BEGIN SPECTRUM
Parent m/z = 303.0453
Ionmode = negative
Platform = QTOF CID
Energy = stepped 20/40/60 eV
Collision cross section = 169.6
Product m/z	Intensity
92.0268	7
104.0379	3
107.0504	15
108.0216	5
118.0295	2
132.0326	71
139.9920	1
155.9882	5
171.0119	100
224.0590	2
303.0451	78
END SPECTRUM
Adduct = [M-H]-
Formula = C14H12N2O4S
Smiles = COc1ccc(S(=O)(=O)Nc2noc3ccccc23)cc1
